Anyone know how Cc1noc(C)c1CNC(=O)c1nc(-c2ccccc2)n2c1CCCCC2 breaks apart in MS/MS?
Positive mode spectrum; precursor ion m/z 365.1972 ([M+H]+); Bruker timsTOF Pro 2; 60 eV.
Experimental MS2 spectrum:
68.050 (32) [C4H6N+]
81.070 (8)
91.055 (8)
93.058 (8) [C6H7N+]
94.066 (13) [C6H8N+]
104.050 (18)
108.081 (13)
110.061 (8) [C6H8NO+]
157.077 (8) [C10H9N2+]
183.092 (7) [C12H11N2+]
185.071 (11) [C11H9N2O+]
195.092 (15) [C13H11N2+]
196.099 (7) [C13H12N2+]
197.108 (16) [C13H13N2+]
211.123 (12) [C14H15N2+]
239.118 (100) [C15H15N2O+]
Collision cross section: 196.3
